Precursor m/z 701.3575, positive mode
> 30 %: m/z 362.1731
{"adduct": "[2M+Na]+", "formula": "C21H25NO3", "instrument": "Bruker timsTOF Pro 2", "collision_energy": "40 eV", "ccs": "263.9"}
